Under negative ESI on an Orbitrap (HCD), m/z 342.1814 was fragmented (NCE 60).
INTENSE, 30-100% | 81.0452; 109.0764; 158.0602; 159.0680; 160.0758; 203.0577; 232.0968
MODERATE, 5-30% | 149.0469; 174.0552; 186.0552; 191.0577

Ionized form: [M-H]-
Provide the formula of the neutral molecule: C19H25N3O3
Which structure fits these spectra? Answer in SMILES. CCOC(=O)C1=C(C)NC2=C(C(=O)CCC2)C1c1cnn(CC)c1C
Compound: ethyl 4-(1-ethyl-5-methyl-1H-pyrazol-4-yl)-2-methyl-5-oxo-1,4,5,6,7,8-hexahydro-3-quinolinecarboxylate
